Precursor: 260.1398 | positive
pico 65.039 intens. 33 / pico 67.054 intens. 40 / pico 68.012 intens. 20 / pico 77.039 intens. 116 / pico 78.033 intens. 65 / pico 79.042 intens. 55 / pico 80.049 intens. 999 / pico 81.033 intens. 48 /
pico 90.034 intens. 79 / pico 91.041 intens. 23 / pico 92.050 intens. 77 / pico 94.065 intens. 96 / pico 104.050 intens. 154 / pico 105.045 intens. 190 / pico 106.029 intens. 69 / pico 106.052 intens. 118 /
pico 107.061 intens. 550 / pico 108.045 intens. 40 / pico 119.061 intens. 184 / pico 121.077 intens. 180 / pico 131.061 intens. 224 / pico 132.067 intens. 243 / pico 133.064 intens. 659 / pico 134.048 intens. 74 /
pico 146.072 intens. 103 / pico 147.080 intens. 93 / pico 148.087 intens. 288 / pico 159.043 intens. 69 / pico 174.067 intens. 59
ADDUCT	[M+H]+
FORMULA	C14H17N3O2
FRAGMENTS	148.087 C8H10N3+, 132.067 C8H8N2+, 80.049 C5H6N+
GROUPS	amide, benzene ring, pyrazole
SMILES	Cc1n[nH]c2cc(NC(=O)C3CCCOC3)ccc12
INSTRUMENT	Bruker timsTOF Pro 2
COLLISION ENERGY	60 eV
CCS	165.0
